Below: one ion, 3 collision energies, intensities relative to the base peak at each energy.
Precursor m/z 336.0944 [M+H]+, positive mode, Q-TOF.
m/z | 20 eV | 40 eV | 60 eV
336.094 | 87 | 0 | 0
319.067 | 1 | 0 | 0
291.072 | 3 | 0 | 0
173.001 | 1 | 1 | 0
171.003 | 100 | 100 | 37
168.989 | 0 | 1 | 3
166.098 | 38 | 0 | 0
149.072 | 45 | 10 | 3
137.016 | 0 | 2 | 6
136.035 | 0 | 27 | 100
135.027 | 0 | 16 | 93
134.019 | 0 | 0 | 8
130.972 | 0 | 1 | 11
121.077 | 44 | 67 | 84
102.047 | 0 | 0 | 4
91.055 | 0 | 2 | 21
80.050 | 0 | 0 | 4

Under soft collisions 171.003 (C8H8ClS+) leads; under hard collisions 136.035 (C8H8S+) leads.
- What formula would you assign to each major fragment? 171.003 C8H8ClS+, 166.098 C8H12N3O+, 149.072 C8H9N2O+, 136.035 C8H8S+, 135.027 C8H7S+, 130.972 C5H4ClS+, 121.077 C7H9N2+
- What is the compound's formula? C16H18ClN3OS
- Suggested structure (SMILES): Cc1nccc(CCC(=O)NC2CCCc3sc(Cl)cc32)n1
